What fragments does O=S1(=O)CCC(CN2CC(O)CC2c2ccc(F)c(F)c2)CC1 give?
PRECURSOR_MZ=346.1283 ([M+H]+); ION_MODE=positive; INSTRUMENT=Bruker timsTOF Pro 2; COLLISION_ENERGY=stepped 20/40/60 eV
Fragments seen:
S [above 30% of base peak]: 81.070 [C6H9+] / 147.047 [C6H11O2S+] / 328.119 [C16H20F2NO2S+] / 346.130 [C16H22F2NO3S+]
M [5-30%]: 79.055 / 181.072 / 206.083 [C8H16NO3S+]
W [below 5%]: 77.037 [C6H5+] / 83.085 [C6H11+] / 115.056 / 127.035 [C7H5F2+] / 149.045 / 164.046 / 167.060 / 180.059 / 181.062 / 206.073 / 206.090 [C13H12F2+]
